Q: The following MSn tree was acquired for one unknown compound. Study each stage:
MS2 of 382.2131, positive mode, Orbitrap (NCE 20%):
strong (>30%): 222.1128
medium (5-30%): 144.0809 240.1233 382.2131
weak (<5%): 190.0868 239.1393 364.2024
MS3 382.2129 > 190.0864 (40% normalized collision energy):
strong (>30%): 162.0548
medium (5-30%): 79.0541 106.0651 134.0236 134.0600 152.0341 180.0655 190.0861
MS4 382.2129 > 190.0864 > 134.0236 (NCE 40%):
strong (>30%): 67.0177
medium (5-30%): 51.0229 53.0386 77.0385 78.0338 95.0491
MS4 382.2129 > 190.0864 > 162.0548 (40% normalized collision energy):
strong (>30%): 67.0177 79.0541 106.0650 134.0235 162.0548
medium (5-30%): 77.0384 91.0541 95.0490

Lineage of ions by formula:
C22H28N3O3+ -(C11H16N2O)-> C11H12NO2+ -(C4H8)-> C7H4NO2+
C22H28N3O3+ -(C11H16N2O)-> C11H12NO2+ -(C2H4)-> C9H8NO2+
Question: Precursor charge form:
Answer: [M+H]+
Question: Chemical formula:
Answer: C22H27N3O3
Question: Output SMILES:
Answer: COCCCn1c(C)cc(C)c(C(=O)NCCc2c[nH]c3ccccc23)c1=O
